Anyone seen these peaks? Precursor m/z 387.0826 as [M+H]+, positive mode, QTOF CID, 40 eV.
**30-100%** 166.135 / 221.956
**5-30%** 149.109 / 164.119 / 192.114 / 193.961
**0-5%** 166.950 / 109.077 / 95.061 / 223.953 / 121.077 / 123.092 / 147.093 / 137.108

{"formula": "C18H19BrN4O", "groups": "amide; benzene ring; indole; piperidine; pyrazole; aryl bromide", "smiles": "Cc1cc(C2CCN(C(=O)c3cc4ccc(Br)cc4[nH]3)CC2)[nH]n1", "name": "6-bromo-2-[4-(3-methyl-1H-pyrazol-5-yl)piperidine-1-carbonyl]-1H-indole"}
